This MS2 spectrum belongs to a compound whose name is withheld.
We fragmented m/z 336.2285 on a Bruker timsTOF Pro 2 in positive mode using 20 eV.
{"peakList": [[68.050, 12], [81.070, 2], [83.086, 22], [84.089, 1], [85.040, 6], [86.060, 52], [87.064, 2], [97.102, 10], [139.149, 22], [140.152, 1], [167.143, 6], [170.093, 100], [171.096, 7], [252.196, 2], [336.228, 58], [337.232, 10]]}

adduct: [M+H]+
formula: C18H29N3O3
smiles: CCCCC1CCC(C(=O)N2CC(O)CC2c2nnc(C)o2)CC1
